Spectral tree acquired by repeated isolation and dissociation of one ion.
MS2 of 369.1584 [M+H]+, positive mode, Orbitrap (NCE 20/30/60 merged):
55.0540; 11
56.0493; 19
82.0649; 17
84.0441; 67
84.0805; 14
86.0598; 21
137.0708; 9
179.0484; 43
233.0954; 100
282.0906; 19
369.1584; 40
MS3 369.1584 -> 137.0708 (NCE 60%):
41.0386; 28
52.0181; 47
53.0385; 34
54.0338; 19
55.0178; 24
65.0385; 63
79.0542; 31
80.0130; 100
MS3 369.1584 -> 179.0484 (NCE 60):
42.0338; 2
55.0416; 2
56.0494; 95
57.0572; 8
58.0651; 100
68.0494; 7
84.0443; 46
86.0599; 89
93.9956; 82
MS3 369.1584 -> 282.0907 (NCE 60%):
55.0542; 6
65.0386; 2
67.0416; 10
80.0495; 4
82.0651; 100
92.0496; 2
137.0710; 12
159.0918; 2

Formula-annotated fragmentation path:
C16H25N4O4S+ -(C9H16N2O3S)-> C7H9N2O+
C16H25N4O4S+ -(C11H14N2O)-> C5H11N2O3S+
C16H25N4O4S+ -(C4H9NO)-> C12H16N3O3S+
Molecular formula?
C16H24N4O4S
Propose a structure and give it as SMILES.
O=S(=O)(N1CCOCC1)N1CCC(COc2ccc(C3CC3)nn2)C1
